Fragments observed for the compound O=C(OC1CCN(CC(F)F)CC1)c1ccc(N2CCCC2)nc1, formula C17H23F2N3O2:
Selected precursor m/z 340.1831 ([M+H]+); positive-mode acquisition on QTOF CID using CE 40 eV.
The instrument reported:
m/z|intensity|Annotation
94.0464|3|C3H6F2N+
120.0626|2|C5H8F2N+
128.0876|2|C7H11FN+
148.0939|14|C7H12F2N+
151.0509|12|C7H7N2O2+
191.0821|7|C10H11N2O2+
193.0980|100|C10H13N2O2+
CCS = 188.7
